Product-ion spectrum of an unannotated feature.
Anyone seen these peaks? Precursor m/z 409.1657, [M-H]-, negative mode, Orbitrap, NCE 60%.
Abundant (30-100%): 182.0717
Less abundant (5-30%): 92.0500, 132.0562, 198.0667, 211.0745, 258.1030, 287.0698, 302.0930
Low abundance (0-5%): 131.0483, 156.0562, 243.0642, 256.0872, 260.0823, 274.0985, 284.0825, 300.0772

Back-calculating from [M-H]-, 409.1657 + 1.0073 yields a neutral mass of 410.1730 Da.
Taking C25H22N4O2 from the 69 candidates at 5 ppm (-3.2 ppm error, RDBE 17).
Fragments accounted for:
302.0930 C18H12N3O2-, loss of C7H9N
300.0772 C18H10N3O2-, loss of C7H11N
258.1030 C17H12N3-, loss of C8H9NO2
256.0872 C17H10N3-, loss of C8H11NO2
211.0745 C12H9N3O-, loss of C13H12NO
198.0667 C11H8N3O-, loss of C14H13NO
182.0717 C11H8N3-, loss of C14H13NO2
132.0562 C7H6N3-, loss of C18H15NO2
92.0500 C6H6N-, loss of C19H15N3O2
Cleaved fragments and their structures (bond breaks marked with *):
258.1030 *C1=C(C)Nc2nc3ccccc3n2C1c1ccccc1*
256.0872 *C1=C(C)Nc2nc3ccccc3n2C1c1ccccc1*
211.0745 *C(=O)C1=C(C)Nc2nc3ccccc3n2C1*
182.0717 *C1=C(C)Nc2nc3ccccc3n2C1*
Our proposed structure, c1cccc(NC(=O)C2=C(C)Nc3nc4ccccc4n3C2c2ccccc2OC)c1, matches the formula C25H22N4O2.
